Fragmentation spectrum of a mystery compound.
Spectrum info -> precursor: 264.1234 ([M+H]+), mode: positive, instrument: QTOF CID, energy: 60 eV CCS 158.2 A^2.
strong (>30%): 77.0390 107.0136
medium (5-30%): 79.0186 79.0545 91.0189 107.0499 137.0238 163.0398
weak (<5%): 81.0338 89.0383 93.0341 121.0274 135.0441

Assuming [M+H]+, what neutral mass results? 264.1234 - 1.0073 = 263.1161 Da.
Even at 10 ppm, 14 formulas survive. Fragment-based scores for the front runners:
C7H17N7O2S -1.2 ppm, 47%
C14H17NO4 +1.4 ppm, 99%
C12H19F2NOS +2.2 ppm, 47%
C8H18N5O3P +5.3 ppm, 46%
C7H14FN7O3 +7.3 ppm, 46%
The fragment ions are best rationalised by C14H17NO4 (delta +1.4 ppm, RDBE 7).
Taking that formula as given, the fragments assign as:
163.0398 C9H7O3+, loss of C5H11NO
137.0238 C7H5O3+, loss of C7H13NO
107.0499 C7H7O+, loss of C7H11NO3
107.0136 C6H3O2+, loss of C8H15NO2
91.0189 C6H3O+, loss of C8H15NO3
81.0338 C5H5O+, loss of C9H13NO3
79.0545 C6H7+, loss of C8H11NO4
79.0186 C5H3O+, loss of C9H15NO3
77.0390 C6H5+, loss of C8H13NO4; phenyl
Identified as CC1(O)CC(NC(=O)c2cccc3c2OCCO3)C1 (molecular formula C14H17NO4).
